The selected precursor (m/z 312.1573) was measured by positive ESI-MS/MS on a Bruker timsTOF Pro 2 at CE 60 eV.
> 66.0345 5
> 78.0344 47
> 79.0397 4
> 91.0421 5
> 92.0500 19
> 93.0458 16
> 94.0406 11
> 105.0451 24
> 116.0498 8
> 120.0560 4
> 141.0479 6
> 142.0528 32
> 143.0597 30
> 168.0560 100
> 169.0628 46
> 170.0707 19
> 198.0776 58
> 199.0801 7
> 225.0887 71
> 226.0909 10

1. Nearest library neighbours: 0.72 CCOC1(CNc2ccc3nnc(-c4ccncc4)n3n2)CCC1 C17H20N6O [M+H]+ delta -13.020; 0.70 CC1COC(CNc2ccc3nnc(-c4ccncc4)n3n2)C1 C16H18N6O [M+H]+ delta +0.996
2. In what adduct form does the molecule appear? [M+H]+
3. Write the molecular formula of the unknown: C15H17N7O
4. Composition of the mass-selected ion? C15H18N7O+
5. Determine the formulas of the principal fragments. 225.0887 C11H9N6+; 198.0776 C10H8N5+; 78.0344 C5H4N+; 66.0345 C4H4N+
6. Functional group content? amide, pyridine
7. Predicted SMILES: CC(C)NC(=O)CNc1ccc2nnc(-c3ccccn3)n2n1
